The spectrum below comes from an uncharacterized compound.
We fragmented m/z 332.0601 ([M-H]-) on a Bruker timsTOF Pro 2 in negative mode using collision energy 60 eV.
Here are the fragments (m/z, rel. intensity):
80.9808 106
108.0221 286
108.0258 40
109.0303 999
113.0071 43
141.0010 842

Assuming [M-H]-, what neutral mass results? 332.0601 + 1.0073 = 333.0674 Da.
10 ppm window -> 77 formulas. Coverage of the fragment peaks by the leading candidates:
C16H15NO5S +0.8 ppm, 100%
C9H15N7O3S2 -1.2 ppm, 100%
C14H17F2NO2S2 +1.5 ppm, 100%
Fragments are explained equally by C16H15NO5S and C9H15N7O3S2; identified formula C16H15NO5S (+0.8 ppm, RDBE 10).
The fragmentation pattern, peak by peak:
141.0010 C6H5O2S-, loss of C10H9NO3
113.0071 C5H5OS-, loss of C11H9NO4
109.0303 C6H5O2-, loss of C10H9NO3S
108.0221 C6H4O2-, loss of C10H10NO3S
80.9808 C4HS-, loss of C12H13NO5
The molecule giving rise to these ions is COC(=O)c1ccc(C(=O)NCC2COc3ccccc3O2)s1 (C16H15NO5S).
